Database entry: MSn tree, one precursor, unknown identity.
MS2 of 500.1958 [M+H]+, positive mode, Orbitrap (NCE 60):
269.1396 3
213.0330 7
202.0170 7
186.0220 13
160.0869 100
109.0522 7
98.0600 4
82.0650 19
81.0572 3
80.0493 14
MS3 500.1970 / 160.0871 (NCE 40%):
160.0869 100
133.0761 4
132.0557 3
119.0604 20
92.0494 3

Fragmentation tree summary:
C24H30N5O5S+, minus C15H20N2O5S gives C9H10N3+
formula: C24H29N5O5S
class: Organoheterocyclic compounds / Benzimidazoles
smiles: CCOC(=O)c1c(C)[nH]c(C)c1S(=O)(=O)N1CCC(C(=O)N2CCn3c2nc2ccccc23)CC1
